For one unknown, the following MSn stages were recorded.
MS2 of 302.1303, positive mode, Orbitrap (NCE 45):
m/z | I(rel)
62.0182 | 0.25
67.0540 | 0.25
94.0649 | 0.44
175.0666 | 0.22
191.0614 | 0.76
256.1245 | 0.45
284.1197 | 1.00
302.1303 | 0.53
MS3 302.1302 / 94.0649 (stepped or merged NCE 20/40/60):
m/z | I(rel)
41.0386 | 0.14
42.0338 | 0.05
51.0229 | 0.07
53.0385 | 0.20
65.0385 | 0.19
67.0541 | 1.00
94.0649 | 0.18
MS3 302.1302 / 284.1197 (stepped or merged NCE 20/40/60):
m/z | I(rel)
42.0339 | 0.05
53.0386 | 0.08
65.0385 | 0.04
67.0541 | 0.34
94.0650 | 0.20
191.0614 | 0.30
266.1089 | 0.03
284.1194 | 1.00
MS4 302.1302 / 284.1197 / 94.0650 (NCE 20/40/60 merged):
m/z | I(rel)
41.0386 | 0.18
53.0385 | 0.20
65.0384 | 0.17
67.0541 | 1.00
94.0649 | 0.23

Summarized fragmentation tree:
C16H17FN3O2+, minus C10H9FN2O2 gives C6H8N+
C16H17FN3O2+, minus H2O gives C16H15FN3O+, minus C10H7FN2O gives C6H8N+
Name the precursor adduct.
[M+H]+
Elemental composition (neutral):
C16H16FN3O2
What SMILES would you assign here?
O=C(O)C1CCCN(c2ccc(-c3ccc(F)cc3)nn2)C1
Name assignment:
1-[6-(4-fluorophenyl)pyridazin-3-yl]piperidine-3-carboxylic acid
